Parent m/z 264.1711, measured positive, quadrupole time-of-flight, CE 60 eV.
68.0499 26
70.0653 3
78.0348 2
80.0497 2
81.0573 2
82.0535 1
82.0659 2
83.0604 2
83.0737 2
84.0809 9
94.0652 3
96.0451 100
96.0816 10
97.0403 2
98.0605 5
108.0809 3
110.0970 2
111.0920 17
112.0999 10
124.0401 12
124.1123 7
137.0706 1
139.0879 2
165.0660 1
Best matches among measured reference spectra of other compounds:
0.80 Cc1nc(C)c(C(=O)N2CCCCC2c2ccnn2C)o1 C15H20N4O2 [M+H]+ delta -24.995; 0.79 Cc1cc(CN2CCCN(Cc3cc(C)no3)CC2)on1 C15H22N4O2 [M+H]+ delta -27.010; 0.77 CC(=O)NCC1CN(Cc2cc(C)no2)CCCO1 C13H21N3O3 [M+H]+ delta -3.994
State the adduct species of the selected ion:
[M+H]+
Formula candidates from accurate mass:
C7H21N9S (-0.9 ppm), C14H21N3O2 (+1.7 ppm), C7H18FN9O (+7.6 ppm); 7 CHNOPSFCl formulas within 10 ppm
Chemical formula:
C14H21N3O2
Assign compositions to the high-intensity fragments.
111.0920 C6H11N2+, 96.0451 C5H6NO+, 68.0499 C4H6N+
What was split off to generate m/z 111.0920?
C8H11NO2
Key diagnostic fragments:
70.0653 = pyrrolinium (proline/pyrrolidine immonium)
Proposed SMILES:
C1CCCN1C1CCN(C(=O)c2oc(C)nc2C)C1
